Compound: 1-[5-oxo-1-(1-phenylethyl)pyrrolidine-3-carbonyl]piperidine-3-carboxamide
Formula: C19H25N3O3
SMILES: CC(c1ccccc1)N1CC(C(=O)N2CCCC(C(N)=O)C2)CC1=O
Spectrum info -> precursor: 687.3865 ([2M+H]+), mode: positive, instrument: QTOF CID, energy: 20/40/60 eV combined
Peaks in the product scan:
#mass	RelativeIntensity	Annotation
105.070	14	C8H9+
111.092	3	C6H11N2+
112.076	7	C6H10NO+
211.108	32	C10H15N2O3+
223.108	28	C11H15N2O3+
240.135	100	C11H18N3O3+
344.196	92	C19H26N3O3+
